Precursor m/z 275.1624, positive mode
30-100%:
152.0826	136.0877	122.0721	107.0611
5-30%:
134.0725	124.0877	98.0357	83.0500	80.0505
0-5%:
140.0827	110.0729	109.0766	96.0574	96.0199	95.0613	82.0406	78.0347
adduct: [M+H]+
neutral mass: 274.1542
formula: C13H18N6O
fragments: 152.0826 C7H10N3O+, 136.0877 C7H10N3+, 124.0877 C6H10N3+, 122.0721 C6H8N3+, 107.0611 C6H7N2+
smiles: N(CC1CCOC1c1ncn[nH]1)c1nc(C)cnc1C
instrument: Bruker timsTOF Pro 2
collision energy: 40 eV
ccs: 160.4
